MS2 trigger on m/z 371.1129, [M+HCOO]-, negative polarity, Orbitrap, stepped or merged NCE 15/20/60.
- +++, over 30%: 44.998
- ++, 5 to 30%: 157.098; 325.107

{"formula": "C14H19ClN4O3", "fragments": "325.107 C14H18ClN4O3-, 157.098 C7H13N2O2-", "name": "rac-(3R,4S)-N-[(3-chloropyridin-2-yl)methyl]-3-hydroxy-4-[(methylcarbamoyl)methyl]pyrrolidine-1-carboxamide", "smiles": "CNC(=O)CC1CN(C(=O)NCc2ncccc2Cl)CC1O"}
